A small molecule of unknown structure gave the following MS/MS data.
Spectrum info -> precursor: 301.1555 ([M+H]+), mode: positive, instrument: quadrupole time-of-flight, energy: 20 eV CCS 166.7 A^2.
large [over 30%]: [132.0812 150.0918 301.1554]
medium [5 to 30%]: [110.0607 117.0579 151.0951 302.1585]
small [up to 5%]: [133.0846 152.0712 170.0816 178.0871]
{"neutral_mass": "300.1474", "precursor_ion": "C17H21N2O3+", "fragments": "152.0712 C8H10NO2+, 150.0918 C9H12NO+, 132.0812 C9H10N+, 117.0579 C8H7N+, 110.0607 C6H8NO+", "formula": "C17H20N2O3", "rdbe": "9", "groups": "amide, benzene ring", "smiles": "Cc1noc(C)c1CCC(=O)N1CCOCc2ccccc21"}
